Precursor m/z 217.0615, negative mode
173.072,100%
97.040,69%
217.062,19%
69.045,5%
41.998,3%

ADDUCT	[M-H]-
FORMULA	C11H10N2O3
PRECURSOR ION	C11H9N2O3-
DIAGNOSTIC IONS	41.998 = cyanate
RDBE	8
SMILES	Cc1c[nH]c(=O)n1-c1cccc(C(=O)O)c1
INSTRUMENT	Orbitrap ID-X
COLLISION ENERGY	stepped or merged NCE 20/30/60
